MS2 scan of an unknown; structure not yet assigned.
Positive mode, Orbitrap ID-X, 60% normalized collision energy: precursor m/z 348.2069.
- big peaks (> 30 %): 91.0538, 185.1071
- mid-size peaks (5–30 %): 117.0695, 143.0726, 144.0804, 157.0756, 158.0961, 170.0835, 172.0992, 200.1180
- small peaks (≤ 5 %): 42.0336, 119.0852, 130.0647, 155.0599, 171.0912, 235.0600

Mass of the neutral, [M+H]+ basis: 348.2069 - 1.0073 = 347.1996 Da
13 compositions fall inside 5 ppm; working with C22H25N3O (-0.4 ppm; RDBE 12).
Consistent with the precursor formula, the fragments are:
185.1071 C12H13N2+, loss of C10H13NO
172.0992 C11H12N2+, loss of C11H14NO
158.0961 C11H12N+, loss of C11H14N2O
144.0804 C10H10N+, loss of C12H16N2O
91.0538 C7H7+, loss of C15H19N3O; benzyl/tropylium
Product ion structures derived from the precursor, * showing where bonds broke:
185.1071 *CCc1ccc(-c2ccnn2C)cc1
172.0992 *Cc1ccc(-c2ccnn2C)cc1
Pretty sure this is c1cnn(C)c1-c1ccc(CCNC(=O)C(CC)c2ccccc2)cc1 - formula checks out as C22H25N3O.
